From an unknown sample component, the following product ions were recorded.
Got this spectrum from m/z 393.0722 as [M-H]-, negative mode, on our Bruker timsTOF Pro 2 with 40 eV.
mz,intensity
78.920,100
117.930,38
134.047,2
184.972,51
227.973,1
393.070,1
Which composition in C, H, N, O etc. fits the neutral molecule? C17H20BrFN4O. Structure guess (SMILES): CN(C)C(CNC(=O)c1[nH]nc(C2CC2)c1Br)c1cccc(F)c1.
